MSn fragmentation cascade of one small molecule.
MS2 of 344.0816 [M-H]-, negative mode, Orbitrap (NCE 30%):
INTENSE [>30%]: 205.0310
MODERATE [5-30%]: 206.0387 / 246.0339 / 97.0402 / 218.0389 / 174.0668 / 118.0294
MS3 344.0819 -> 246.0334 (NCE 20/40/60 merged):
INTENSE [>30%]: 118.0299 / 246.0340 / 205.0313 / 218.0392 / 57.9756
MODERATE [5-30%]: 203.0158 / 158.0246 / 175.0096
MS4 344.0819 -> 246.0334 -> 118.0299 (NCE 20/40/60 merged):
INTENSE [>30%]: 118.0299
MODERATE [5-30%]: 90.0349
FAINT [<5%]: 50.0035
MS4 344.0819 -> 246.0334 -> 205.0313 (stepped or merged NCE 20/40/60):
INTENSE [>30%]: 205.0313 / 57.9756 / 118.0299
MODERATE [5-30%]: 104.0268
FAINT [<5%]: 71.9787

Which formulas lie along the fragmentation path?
C15H14N5O3S- -(C4H6N2O)-> C11H8N3O2S- -(C2HO)-> C9H7N3OS-
Q: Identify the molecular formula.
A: C15H15N5O3S
Q: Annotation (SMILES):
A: c1cc(O)ccc1-c1nnc(SCC(=O)Nc2cc(C)on2)n1C
